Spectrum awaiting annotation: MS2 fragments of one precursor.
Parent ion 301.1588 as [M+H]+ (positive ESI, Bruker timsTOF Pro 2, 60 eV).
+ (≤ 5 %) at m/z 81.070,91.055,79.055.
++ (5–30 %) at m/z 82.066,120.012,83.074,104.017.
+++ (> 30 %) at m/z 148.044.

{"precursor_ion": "C14H25N2O3S+", "formula": "C14H24N2O3S", "rdbe": "4", "groups": "amide; tertiary amine", "smiles": "O=C(CN1CCS(=O)(=O)CC1)NCC1(C2CC2)CCC1"}
